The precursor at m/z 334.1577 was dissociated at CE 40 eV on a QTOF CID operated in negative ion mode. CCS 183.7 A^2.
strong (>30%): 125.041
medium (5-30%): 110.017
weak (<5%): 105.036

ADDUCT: [M-H]-
CANDIDATE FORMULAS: C9H24ClF2N7O2 (+0.5 ppm), C17H22FN3O3 (+1.4 ppm), C15H22ClN7 (+7.3 ppm), C9H23F2N5O6 (+10.0 ppm); 35 CHNOPSFCl formulas within 10 ppm
FORMULA: C17H22FN3O3
FRAGMENTS: 125.041 C7H6FO-
RDBE: 8
GROUPS: methoxy; urea; benzene ring; aryl fluoride
SMILES: COc1ccc(C(C)NC(=O)N(C)Cc2c(C)noc2C)cc1F
